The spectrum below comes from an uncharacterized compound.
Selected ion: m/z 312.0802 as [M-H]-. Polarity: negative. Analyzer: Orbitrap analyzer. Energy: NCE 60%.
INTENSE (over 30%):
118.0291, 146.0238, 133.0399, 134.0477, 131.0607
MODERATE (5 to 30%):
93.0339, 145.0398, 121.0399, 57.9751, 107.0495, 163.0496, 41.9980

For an [M-H]- ion, the uncharged species has mass 312.0802 + 1.0073 = 313.0875 Da.
My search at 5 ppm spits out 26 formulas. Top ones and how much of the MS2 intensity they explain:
C13H13F2N3O4 +0.2 ppm, 92%
C11H15F4N3OS +0.9 ppm, 74%
C9H12FN9OS +1.7 ppm, 79%
C16H15N3O2S -3.3 ppm, 97%
C16H12FN3O3 +3.9 ppm, 92%
The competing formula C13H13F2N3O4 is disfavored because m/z 57.9751, explained by C16H15N3O2S as CNS-, is not a subformula ion of it.
Formula C16H15N3O2S matches the most product ion signal (-3.3 ppm, 11 rings plus double bonds).
My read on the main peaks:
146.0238 C8H4NO2-, loss of C8H10N2S
145.0398 C8H5N2O-, loss of C8H9NOS
134.0477 C7H6N2O-, loss of C9H8NOS
133.0399 C7H5N2O-, loss of C9H9NOS
131.0607 C8H7N2-, loss of C8H7NO2S
118.0291 C7H4NO-, loss of C9H10N2OS
93.0339 C6H5O-, loss of C10H9N3OS
Substructure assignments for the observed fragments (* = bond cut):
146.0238 *N=Cc1ccc2c(c1)OCO2
Here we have 1,3-benzodioxole-5-carbaldehyde N-(3-methylphenyl)thiosemicarbazone, C16H15N3O2S, whose SMILES is N(N=Cc1ccc2c(c1)OCO2)C(=S)Nc1cccc(C)c1.
Isomers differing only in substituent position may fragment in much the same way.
